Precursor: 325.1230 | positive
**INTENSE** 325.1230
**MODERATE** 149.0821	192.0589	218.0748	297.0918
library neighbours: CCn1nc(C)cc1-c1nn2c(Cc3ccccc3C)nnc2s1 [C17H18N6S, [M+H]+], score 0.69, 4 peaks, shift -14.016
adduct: [M+H]+
candidate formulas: C16H16N6S (0.0 ppm), C15H18ClFN4O (+1.3 ppm), C13H14F2N6O2 (+3.4 ppm), C13H17FN6OS (-3.5 ppm), C13H22F2N2OS2 (+4.8 ppm); 30 CHNOPSFCl formulas within 5 ppm
formula: C16H16N6S
groups: benzene ring, pyrazole
name: 6-(1-ethyl-3-methyl-1H-pyrazol-5-yl)-3-(4-methylphenyl)[1,2,4]triazolo[3,4-b][1,3,4]thiadiazole
smiles: n1nc(-c2ccc(C)cc2)n2nc(-c3cc(C)nn3CC)sc12
instrument: Orbitrap ID-X
collision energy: 20% (normalized)
